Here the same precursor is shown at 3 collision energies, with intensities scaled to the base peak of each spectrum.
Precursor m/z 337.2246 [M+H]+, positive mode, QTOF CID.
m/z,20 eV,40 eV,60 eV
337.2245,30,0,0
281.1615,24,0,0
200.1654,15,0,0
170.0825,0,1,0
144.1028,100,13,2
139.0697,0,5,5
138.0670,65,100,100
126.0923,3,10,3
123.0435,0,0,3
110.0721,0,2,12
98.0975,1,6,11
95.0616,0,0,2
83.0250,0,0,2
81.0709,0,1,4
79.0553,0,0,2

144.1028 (C7H14NO2+) dominates at low energy and 138.0670 (C6H8N3O+) at high energy.
Fragment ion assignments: 281.1615 C13H21N4O3+; 200.1654 C11H22NO2+; 144.1028 C7H14NO2+; 138.0670 C6H8N3O+; 110.0721 C5H8N3+; 98.0975 C6H12N+
Best-fit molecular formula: C17H28N4O3
Top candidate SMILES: Cc1cc(NC(=O)N2CC(C(=O)OC(C)(C)C)CCC2C)n(C)n1
